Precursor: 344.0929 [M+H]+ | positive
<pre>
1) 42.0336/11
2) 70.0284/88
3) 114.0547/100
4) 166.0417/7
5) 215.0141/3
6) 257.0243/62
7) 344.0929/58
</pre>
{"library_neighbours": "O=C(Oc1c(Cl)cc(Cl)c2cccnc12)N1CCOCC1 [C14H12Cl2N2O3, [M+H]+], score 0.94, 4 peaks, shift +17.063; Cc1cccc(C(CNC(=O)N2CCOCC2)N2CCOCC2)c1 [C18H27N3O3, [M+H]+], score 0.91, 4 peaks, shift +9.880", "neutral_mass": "343.0854", "formula": "C15H19Cl2N3O2", "fragments": "257.0243 C11H11Cl2N2O+; 166.0417 C9H9ClN+; 114.0547 C5H8NO2+; 70.0284 C3H4NO+; 42.0336 C2H4N+", "smiles": "O=C(N1CCOCC1)N1CCN(c2ccc(Cl)c(Cl)c2)CC1", "instrument": "Orbitrap ID-X", "collision_energy": "merged NCE 20/30/60"}
